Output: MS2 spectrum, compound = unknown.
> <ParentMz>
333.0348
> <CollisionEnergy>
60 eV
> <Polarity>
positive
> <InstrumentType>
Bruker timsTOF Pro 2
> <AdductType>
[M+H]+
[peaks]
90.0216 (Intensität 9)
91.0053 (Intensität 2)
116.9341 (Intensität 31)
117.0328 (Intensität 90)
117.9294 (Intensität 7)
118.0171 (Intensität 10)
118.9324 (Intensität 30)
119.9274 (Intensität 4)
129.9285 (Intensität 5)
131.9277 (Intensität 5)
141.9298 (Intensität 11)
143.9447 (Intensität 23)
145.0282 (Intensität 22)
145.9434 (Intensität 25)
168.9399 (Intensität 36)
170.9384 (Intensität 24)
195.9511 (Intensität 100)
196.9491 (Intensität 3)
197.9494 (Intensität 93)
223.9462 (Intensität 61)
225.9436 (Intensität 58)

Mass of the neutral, [M+H]+ basis: 333.0348 - 1.0073 = 332.0275 Da
Allowing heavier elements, C14H13BrN4O fits at +0.8 ppm (RDBE 10).
Can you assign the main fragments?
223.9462 C7H3BrN3O+, loss of C7H11N
195.9511 C6H3BrN3+, loss of C8H11NO
145.0282 C7H3N3O+, loss of C7H11BrN
117.0328 C8H5O+, loss of C6H9BrN4
Fragment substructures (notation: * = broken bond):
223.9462 *C(=O)c1cnn2cc(Br)cnc12
195.9511 *c1cnn2cc(Br)cnc12
145.0282 *C(=O)c1cnn2cc(*)cnc12
Best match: C#CCN(CC1CC1)C(=O)c1cnn2cc(Br)cnc12 [C14H13BrN4O]
